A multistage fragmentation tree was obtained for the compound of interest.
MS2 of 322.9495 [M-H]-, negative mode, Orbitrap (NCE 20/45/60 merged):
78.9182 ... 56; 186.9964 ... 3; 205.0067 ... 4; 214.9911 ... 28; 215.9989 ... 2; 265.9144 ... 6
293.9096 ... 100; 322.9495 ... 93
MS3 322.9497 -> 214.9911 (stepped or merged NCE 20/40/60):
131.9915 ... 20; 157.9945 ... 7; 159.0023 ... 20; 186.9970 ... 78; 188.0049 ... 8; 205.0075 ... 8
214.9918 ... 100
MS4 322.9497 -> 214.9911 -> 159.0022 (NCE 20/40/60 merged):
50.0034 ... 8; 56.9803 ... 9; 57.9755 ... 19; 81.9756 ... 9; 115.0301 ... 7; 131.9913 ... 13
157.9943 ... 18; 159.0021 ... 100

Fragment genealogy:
C12H8BrN2O2S- -(C2H5Br)-> C10H3N2O2S- -(C2O2)-> C8H3N2S-
Question: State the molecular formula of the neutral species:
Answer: C12H9BrN2O2S
Question: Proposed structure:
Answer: c12ccc(Br)c(OCC)c1sc1nc[nH]c(=O)c12
